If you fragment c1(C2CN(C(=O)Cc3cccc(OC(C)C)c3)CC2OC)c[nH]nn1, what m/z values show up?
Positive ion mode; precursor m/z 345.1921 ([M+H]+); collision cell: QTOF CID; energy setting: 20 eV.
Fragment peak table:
345.193(100%) = C18H25N4O3+|169.110(95%) = C7H13N4O+|303.146(46%) = C15H19N4O3+|109.077(16%)|124.077(12%) = C7H10NO+|149.097(12%) = C10H13O+|112.076(11%) = C6H10NO+|285.160(5%)|137.084(5%) = C6H9N4+|92.050(3%) = C6H6N+
